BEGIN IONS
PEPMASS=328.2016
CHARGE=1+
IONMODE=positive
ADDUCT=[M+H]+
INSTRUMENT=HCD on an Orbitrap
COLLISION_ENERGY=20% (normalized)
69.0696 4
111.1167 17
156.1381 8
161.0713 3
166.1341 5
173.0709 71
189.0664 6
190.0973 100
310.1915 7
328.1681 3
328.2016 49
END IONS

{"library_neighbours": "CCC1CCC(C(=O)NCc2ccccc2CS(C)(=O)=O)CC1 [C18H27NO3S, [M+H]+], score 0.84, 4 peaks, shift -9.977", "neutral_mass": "327.1947", "candidate_formulas": "C19H25N3O2 (-1.1 ppm), C14H25F4N3O (+2.9 ppm), C12H25N9S (-3.2 ppm); 13 CHNOPSFCl formulas within 5 ppm", "formula": "C19H25N3O2", "fragments": "190.0973 C10H12N3O+, 173.0709 C10H9N2O+, 111.1167 C8H15+", "groups": "amide; benzene ring", "smiles": "CC1(C)CCC(C(=O)NCCc2nnc(-c3ccccc3)o2)CC1"}
